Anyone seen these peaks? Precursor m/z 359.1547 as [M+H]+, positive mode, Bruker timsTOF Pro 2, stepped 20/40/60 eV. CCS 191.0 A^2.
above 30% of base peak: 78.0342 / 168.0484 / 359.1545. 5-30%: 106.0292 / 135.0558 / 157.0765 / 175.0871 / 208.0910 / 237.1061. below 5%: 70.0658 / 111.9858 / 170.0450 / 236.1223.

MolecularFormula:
C18H22N4O2S
What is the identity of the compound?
2-tert-butyl-N-[1-(pyridine-2-carbonyl)pyrrolidin-3-yl]-1,3-thiazole-4-carboxamide
What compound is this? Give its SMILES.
C1CC(NC(=O)c2csc(C(C)(C)C)n2)CN1C(=O)c1ccccn1
